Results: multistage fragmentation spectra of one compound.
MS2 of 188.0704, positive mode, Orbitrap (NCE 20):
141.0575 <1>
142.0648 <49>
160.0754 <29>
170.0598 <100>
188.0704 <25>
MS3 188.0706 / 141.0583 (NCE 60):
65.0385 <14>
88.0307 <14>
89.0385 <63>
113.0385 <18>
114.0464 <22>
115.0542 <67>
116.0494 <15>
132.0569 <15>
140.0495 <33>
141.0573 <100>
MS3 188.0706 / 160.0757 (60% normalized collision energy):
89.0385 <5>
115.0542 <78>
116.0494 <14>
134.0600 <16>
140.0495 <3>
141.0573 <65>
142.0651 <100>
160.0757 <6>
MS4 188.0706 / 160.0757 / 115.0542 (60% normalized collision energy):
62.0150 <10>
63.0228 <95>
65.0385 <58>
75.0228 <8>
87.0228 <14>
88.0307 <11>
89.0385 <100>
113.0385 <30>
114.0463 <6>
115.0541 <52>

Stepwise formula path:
C11H10NO2+, minus CH3O2 gives C10H7N+
C11H10NO2+, minus CO gives C10H10NO+, minus CH3NO gives C9H7+
{"adduct": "[M+H]+", "formula": "C11H9NO2", "smiles": "O=C(O)Cc1cccc2cccnc12", "name": "Quinolin-8-yl-acetic acid"}
